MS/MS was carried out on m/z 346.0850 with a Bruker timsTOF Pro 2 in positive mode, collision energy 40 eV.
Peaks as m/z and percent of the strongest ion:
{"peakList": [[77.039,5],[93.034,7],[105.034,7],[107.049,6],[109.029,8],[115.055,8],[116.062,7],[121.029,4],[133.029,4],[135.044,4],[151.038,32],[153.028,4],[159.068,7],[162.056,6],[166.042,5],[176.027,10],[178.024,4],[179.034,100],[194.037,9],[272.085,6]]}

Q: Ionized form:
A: [M+H]+
Q: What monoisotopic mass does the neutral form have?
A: 345.0768
Q: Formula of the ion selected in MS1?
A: C18H17ClNO4+
Q: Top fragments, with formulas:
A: 194.037 C10H9ClNO+, 179.034 C9H7O4+, 176.027 C10H7ClN+, 151.038 C8H7O3+, 115.055 C9H7+
Q: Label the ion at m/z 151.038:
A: C8H7O3+
Q: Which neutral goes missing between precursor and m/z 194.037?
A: C8H8O3
Q: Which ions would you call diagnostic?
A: 105.034 = benzoyl
Q: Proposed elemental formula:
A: C18H16ClNO4
Q: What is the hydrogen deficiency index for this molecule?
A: 11
Q: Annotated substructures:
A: carboxylic acid, amide, benzene ring, aryl chloride
Q: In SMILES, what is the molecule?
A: O=C(O)COc1cccc(C(=O)N2CCc3c(Cl)cccc3C2)c1
